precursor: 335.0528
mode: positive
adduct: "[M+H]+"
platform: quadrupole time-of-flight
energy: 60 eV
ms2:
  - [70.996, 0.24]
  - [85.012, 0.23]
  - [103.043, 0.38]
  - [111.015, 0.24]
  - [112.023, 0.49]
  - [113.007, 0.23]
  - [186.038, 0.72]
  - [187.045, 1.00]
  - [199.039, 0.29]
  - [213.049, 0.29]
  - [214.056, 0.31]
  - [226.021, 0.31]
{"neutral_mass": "334.0446", "precursor_ion": "C15H15N2O3S2+", "fragments": "213.049 C12H9N2S+, 113.007 C5H5OS+", "formula": "C15H14N2O3S2", "rdbe": "10", "groups": "sulfone, benzene ring, thiazole", "name": "4-[2-(4-methanesulfonylphenyl)-1,3-thiazol-4-yl]-3,5-dimethyl-1,2-oxazole", "smiles": "Cc1noc(C)c1-c1csc(-c2ccc(S(C)(=O)=O)cc2)n1"}
